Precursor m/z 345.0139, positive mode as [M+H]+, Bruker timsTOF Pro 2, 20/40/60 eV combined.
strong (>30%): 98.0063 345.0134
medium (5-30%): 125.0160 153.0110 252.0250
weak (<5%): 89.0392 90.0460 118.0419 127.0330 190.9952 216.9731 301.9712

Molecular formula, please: C13H13ClN2O3S2. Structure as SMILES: CN(Cc1nccs1)S(=O)(=O)c1cc(Cl)cc2c1OCC2.
